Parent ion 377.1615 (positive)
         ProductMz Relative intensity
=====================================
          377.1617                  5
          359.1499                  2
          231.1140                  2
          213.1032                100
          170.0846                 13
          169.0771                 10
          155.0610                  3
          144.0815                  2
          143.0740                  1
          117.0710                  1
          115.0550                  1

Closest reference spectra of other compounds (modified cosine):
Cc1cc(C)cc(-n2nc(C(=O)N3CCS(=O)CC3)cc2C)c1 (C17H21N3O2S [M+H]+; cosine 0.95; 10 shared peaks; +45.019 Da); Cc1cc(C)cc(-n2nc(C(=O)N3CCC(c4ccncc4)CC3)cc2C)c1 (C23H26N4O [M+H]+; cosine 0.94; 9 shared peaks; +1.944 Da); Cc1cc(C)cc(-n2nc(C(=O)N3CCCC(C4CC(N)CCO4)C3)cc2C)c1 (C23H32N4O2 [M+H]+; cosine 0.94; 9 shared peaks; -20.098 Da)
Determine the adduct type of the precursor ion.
[M+H]+
Candidate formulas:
C21H20N4O3 (+1.8 ppm), C18H26F2O4S (+5.9 ppm), C16H26F2N4S2 (-6.6 ppm), C26H20N2O (-8.9 ppm), C13H27F3N4OS2 (-9.6 ppm); 103 CHNOPSFCl formulas within 10 ppm
Formula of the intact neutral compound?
C21H20N4O3
For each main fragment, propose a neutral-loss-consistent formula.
213.1032 C13H13N2O+, 170.0846 C11H10N2+, 169.0771 C11H9N2+
Write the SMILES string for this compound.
Cc1cc(C)cc(-n2nc(C(=O)Nc3ccc4c(c3)OCC(=O)N4)cc2C)c1
Which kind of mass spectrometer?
Bruker timsTOF Pro 2
Which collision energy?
20/40/60 eV combined
CCS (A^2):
204.2
